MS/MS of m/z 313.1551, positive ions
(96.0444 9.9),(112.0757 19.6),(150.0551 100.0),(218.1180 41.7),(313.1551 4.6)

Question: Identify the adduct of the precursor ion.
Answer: [M+H]+
Question: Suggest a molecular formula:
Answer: C18H20N2O3
Question: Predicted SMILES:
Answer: CC1CN(C(=O)CCn2ccccc2=O)Cc2ccccc2O1
Question: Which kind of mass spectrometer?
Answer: Orbitrap ID-X
Question: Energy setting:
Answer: NCE 20%
